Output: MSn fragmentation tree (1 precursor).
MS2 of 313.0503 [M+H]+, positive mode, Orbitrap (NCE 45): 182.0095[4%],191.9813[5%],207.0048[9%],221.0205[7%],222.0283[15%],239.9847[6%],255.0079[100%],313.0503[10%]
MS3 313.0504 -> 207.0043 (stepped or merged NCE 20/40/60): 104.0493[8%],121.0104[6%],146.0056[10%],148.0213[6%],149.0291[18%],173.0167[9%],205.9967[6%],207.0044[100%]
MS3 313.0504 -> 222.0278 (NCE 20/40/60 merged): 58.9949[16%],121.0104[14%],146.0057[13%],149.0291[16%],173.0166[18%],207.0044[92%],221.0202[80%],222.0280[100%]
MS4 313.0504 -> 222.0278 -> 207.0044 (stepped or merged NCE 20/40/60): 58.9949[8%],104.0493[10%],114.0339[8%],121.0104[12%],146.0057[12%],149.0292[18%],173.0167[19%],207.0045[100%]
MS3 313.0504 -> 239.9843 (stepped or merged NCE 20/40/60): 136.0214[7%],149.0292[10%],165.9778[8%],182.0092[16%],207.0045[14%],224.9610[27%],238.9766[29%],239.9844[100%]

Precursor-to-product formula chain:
C13H17N2OS3+ -(C4H10OS)-> C9H7N2S2+
C13H17N2OS3+ -(C3H7OS)-> C10H10N2S2+ -(CH3)-> C9H7N2S2+
C13H17N2OS3+ -(C4H9O)-> C9H8N2S3+
FORMULA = C13H16N2OS3
SMILES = CSc1nc(SC)c2c3c(sc2n1)COC(C)(C)C3
NAME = 6,6-dimethyl-2,4-bis(methylsulfanyl)-5,8-dihydro-6H-pyrano[4',3':4,5]thieno[2,3-d]pyrimidine
